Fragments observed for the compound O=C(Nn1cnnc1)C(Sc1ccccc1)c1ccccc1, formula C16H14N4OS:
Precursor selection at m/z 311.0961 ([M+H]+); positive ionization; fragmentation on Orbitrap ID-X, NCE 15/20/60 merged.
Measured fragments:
53.0383 , 2
70.0396 , 66
77.0382 , 11
84.0427 , 2
95.0487 , 21
104.0491 , 24
105.0443 , 8
173.0820 , 100
201.0768 , 40
311.0960 , 10
